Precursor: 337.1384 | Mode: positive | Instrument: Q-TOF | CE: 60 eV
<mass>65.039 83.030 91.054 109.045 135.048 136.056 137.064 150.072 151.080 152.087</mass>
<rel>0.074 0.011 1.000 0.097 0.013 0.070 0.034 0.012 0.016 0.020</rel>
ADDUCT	[M+H]+
NEUTRAL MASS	336.1308
PRECURSOR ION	C17H22FN2O2S+
FRAGMENTS	136.056 C8H7FN+; 109.045 C7H6F+; 91.054 C7H7+
FORMULA	C17H21FN2O2S
SMILES	Cc1ccc(S(=O)(=O)NCC(c2cccc(F)c2)N(C)C)cc1
